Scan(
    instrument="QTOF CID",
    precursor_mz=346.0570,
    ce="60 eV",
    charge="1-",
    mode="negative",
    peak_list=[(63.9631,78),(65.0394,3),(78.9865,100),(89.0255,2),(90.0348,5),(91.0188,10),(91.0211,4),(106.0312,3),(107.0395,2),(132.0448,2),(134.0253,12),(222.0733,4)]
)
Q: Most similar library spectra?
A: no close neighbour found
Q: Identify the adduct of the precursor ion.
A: [M-H]-
Q: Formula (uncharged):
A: C14H15F2NO5S
Q: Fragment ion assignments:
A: 134.0253 C7H4NO2-, 91.0188 C6H3O-, 90.0348 C6H4N-, 78.9865 CH3O2S-, 63.9631 O2S-
Q: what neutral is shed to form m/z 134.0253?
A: C7H10F2O3S
Q: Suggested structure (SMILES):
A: CS(=O)(=O)c1cc(NC(=O)CC2CC(F)(F)C2)cc(C(=O)O)c1
Q: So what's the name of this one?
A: 3-[2-(3,3-difluorocyclobutyl)acetamido]-5-methanesulfonylbenzoic acid
